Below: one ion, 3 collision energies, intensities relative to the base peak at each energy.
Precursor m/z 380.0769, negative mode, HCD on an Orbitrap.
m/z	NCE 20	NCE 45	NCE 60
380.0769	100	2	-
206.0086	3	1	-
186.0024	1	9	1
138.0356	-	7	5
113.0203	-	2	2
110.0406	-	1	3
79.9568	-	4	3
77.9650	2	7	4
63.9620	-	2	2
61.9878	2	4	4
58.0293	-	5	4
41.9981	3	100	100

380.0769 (C18H16F2NO4S-) rules the low-energy spectrum, and 41.9981 (CNO-) rules the high-energy one.
PRECURSOR_TYPE: [M-H]-. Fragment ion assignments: 41.9981 CNO-. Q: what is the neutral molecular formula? C18H17F2NO4S. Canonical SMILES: O=C(CC1OCCc2ccccc21)NS(=O)(=O)Cc1cccc(F)c1F.
